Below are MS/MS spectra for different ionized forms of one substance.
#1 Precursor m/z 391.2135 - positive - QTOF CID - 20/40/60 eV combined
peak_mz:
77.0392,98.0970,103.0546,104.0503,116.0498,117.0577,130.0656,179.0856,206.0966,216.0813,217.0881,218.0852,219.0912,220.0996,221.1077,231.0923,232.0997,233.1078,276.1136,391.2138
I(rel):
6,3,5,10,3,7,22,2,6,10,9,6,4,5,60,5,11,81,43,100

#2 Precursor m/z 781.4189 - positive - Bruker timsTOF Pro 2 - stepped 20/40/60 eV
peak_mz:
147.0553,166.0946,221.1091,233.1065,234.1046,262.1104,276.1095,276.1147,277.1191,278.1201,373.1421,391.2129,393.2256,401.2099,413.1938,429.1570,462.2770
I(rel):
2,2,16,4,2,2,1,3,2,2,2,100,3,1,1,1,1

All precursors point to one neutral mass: 390.2062 from 391.2135 as [M+H]+, 390.2058 from 781.4189 as [2M+H]+.
- Assigned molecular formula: C23H26N4O2
- Major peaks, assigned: from the [2M+H]+ precursor, 391.2129 C23H27N4O2+; 233.1065 C16H13N2+
- Connectivity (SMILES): c1(-n2cc(CNC(=O)NC3CCC(O)CC3)c(-c3ccccc3)n2)ccccc1
